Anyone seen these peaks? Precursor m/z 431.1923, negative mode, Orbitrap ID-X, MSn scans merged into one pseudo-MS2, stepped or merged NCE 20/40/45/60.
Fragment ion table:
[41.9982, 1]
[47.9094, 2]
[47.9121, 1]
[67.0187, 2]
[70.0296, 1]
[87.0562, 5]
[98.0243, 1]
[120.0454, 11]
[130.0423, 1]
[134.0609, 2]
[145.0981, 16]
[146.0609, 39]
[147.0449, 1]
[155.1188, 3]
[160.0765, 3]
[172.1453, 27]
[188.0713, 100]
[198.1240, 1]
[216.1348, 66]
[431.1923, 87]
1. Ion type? [M-H]-
2. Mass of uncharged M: 432.2009
3. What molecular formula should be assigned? C21H28N4O6
4. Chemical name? D-Ala-Lys-AMCA
5. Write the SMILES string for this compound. Cc1c(CC(=O)NCCCCC(NC(=O)C(C)N)C(=O)O)c(=O)oc2cc(N)ccc12
